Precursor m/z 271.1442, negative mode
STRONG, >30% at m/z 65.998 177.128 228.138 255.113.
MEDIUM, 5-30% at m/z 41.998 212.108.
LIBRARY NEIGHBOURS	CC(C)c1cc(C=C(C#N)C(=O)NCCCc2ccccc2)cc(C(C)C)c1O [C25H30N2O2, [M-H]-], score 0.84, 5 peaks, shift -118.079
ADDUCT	[M-H]-
NEUTRAL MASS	272.1525
CANDIDATE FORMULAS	C11H20F4N2O (+1.1 ppm), C16H20N2O2 (-3.7 ppm), C7H22FN6O2P (-4.1 ppm); 7 CHNOPSFCl formulas within 5 ppm
FORMULA	C16H20N2O2
FRAGMENTS	255.113 C15H15N2O2-, 177.128 C12H17O-, 65.998 C3NO-
CLASS	Hydroxycinnamic acids and derivatives
SMILES	c1(C(C)C)cc(C=C(C#N)C(N)=O)cc(C(C)C)c1O
INSTRUMENT	Orbitrap ID-X
COLLISION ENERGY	NCE 60
